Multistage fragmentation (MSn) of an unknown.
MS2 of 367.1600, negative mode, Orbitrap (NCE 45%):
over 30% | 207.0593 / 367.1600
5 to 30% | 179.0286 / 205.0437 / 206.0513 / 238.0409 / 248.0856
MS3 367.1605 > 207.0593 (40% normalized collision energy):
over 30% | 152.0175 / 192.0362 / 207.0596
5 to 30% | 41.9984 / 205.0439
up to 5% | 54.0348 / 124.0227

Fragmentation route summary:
C20H23N4OS- -(C10H12N2)-> C10H11N2OS-
Adduct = [M-H]-
Formula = C20H24N4OS
Smiles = Cc1sc2nc(C(C)N3CC(N)C(c4ccccc4)C3)[nH]c(=O)c2c1C
